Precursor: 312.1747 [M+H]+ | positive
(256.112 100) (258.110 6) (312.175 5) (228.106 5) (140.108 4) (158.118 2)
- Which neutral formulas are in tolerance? C15H25N3O2S (+2.2 ppm), C13H30NO3PS (-3.1 ppm), C10H26ClN7S (+4.9 ppm); 24 CHNOPSFCl formulas within 10 ppm
- Formula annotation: C15H25N3O2S
- Resolved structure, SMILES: CC(C)(C)OC(=O)CCC1CCCCN1Cc1csnn1
- Instrument: Bruker timsTOF Pro 2
- Which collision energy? 20 eV
- CCS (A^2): 172.8
